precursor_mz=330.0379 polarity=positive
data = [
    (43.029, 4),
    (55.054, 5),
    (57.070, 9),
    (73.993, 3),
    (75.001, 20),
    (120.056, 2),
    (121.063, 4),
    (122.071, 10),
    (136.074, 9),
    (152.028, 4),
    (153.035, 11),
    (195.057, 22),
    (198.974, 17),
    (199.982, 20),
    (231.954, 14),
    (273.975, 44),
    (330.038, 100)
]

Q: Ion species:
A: [M+H]+
Q: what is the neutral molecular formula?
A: C11H16BrN5S
Q: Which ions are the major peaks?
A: 273.975 C7H9BrN5S+, 195.057 C7H9N5S+, 57.070 C4H9+
Q: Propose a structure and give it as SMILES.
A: Cc1c(Br)c(-c2nnc(NCC(C)C)s2)nn1C
Q: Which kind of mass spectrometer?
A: Orbitrap ID-X
Q: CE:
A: NCE 20/45/60 merged
